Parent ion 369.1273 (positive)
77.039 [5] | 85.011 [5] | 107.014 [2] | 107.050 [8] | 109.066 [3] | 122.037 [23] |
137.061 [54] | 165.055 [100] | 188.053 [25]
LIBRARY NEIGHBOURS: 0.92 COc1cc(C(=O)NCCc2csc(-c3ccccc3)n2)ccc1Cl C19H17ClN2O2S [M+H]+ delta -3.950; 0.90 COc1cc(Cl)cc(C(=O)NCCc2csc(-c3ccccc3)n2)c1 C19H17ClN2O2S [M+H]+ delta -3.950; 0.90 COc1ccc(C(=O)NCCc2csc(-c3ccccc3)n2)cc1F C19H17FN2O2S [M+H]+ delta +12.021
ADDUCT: [M+H]+
FORMULA: C20H20N2O3S
FRAGMENTS: 188.053 C11H10NS+, 165.055 C9H9O3+, 137.061 C8H9O2+
DIAGNOSTIC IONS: 77.039 = phenyl
GROUPS: amide; methoxy; benzene ring; thiazole
SMILES: COc1cc(OC)cc(C(=O)NCCc2csc(-c3ccccc3)n2)c1
INSTRUMENT: Bruker timsTOF Pro 2
COLLISION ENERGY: 40 eV
CCS: 190.7
